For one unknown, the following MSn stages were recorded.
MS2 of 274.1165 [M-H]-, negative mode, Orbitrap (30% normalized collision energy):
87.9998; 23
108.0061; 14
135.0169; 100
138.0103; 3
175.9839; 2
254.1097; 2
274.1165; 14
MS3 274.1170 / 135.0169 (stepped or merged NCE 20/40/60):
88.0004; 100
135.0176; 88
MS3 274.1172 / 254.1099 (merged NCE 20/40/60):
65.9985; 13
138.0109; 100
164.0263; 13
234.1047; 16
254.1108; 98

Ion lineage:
C12H15F3N3O-, minus C8H13NO gives C4H2F3N2-
C12H15F3N3O-, minus FH gives C12H14F2N3O-
Question: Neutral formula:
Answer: C12H16F3N3O
Question: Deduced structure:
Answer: CC(C)C1CC(NC(=O)c2[nH]ncc2C(F)(F)F)C1
